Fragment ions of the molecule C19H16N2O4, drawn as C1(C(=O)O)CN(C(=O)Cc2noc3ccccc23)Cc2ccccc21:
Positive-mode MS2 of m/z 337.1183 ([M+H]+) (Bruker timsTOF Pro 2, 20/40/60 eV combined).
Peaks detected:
77.0393 (17), 102.0343 (6), 103.0545 (6), 104.0502 (10), 105.0339 (4), 105.0704 (4), 115.0546 (11), 117.0576 (8), 130.0656 (43), 132.0448 (36), 132.0812 (100), 133.0650 (4), 158.0605 (25), 160.0398 (11), 160.0763 (14), 177.0665 (5), 178.0869 (8), 291.1134 (88), 319.1087 (2), 337.1187 (21)
Collision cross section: 176.5
